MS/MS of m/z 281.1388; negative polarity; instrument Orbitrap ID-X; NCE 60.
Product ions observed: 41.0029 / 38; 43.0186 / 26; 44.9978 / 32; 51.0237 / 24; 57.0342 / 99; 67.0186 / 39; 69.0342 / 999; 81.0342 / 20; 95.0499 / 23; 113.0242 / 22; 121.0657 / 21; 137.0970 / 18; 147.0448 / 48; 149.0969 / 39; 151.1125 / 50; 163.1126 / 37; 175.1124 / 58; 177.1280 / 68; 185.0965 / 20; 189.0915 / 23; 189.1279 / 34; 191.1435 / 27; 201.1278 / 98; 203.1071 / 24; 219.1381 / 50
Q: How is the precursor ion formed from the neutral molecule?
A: [M-H]-
Q: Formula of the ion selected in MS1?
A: C15H21O5-
Q: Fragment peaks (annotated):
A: 219.1381 C14H19O2-; 201.1278 C14H17O-; 177.1280 C12H17O-; 175.1124 C12H15O-; 151.1125 C10H15O-; 147.0448 C9H7O2-; 69.0342 C4H5O-; 57.0342 C3H5O-
Q: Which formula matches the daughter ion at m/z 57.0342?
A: C3H5O-
Q: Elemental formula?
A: C15H22O5
Q: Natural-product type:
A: Terpenoids > Sesquiterpenoids > Lactarane sesquiterpenoids
Q: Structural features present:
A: lactone, alcohol
Q: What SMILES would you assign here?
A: CC1(C)CC2C(O)C3=C(CC(C)(O)C2C1)C(=O)OC3O
Q: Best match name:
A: Lactarolide a
Q: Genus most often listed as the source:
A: Lactarius
